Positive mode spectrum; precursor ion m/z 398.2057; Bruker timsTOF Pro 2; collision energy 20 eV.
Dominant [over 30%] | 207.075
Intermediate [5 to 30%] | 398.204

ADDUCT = [M+H]+
FORMULA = C20H26F3N3O2
PRECURSOR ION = C20H27F3N3O2+
FRAGMENTS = 207.075 C8H10F3N2O+
SMILES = Cc1nn(C)c(OCC(F)(F)F)c1CN1CCC(OCc2ccccc2)CC1
